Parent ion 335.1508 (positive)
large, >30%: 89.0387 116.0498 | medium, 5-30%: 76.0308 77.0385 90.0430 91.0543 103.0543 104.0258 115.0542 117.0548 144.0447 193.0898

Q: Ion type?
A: [M+H]+
Q: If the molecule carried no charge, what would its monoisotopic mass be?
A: 334.1430
Q: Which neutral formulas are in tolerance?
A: C16H27FO2S2 (-0.4 ppm), C10H20FN8O2P (+1.3 ppm), C19H18N4O2 (+1.6 ppm), C13H25F3O4S (+2.9 ppm), C11H23ClN8S (-5.9 ppm); 57 CHNOPSFCl formulas within 10 ppm
Q: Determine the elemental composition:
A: C19H18N4O2
Q: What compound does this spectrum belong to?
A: 2-phenyl-4-[2-(1H-1,2,3-triazol-1-yl)benzoyl]morpholine
Q: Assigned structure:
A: O=C(c1ccccc1-n1ccnn1)N1CCOC(c2ccccc2)C1
Q: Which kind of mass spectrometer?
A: Bruker timsTOF Pro 2
Q: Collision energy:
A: 60 eV
Q: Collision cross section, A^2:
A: 174.3
